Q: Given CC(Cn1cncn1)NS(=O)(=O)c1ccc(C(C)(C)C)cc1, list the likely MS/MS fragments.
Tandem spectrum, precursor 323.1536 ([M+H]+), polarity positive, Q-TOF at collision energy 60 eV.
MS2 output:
strong (>30%): 105.070 91.055
medium (5-30%): 133.101 [C10H13+] 131.086 [C10H11+] 118.078 [C9H10+] 117.070 [C9H9+] 115.055 [C9H7+] 103.055 93.070 79.055 [C6H7+] 77.039 [C6H5+] 70.040 [C2H4N3+]
CCS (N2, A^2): 181.4
